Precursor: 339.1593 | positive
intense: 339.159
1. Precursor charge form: [M+H]+
2. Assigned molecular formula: C14H22N6O2S
3. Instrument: Orbitrap ID-X
4. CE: NCE 20%
